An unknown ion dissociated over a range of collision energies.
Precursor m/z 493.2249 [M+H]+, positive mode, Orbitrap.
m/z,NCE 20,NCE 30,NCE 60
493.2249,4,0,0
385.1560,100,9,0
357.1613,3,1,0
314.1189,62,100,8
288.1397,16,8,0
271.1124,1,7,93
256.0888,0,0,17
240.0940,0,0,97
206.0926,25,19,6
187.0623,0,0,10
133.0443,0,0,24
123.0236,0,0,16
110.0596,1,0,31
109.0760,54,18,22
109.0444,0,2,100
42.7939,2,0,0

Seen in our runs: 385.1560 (C21H22FN2O4+) tops the low-energy scan, 109.0444 (C7H6F+) tops the high-energy scan.
Fragments	385.1560 C21H22FN2O4+, 314.1189 C18H17FNO3+, 288.1397 C17H19FNO2+, 271.1124 C17H16FO2+, 206.0926 C10H12N3O2+, 133.0443 C9H6F+, 109.0760 C6H9N2+, 109.0444 C7H6F+
Formula	C27H29FN4O4
Smiles	c1cc(F)ccc1C1c2cc(OC)c(OC)cc2CCN1C(=O)NC(C)C(=O)NCc1ccccn1
